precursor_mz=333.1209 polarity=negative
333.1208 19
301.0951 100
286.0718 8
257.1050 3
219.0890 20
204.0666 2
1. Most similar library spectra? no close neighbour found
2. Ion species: [M-H]-
3. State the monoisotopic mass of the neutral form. 334.1277
4. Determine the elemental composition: C15H18N4O5
5. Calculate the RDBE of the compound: 9
6. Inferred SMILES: COC(=O)CCC(=O)Nc1nnc(-c2ccc(OC)cc2OC)[nH]1
7. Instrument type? Bruker timsTOF Pro 2
8. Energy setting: 20 eV
9. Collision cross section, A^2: 183.1
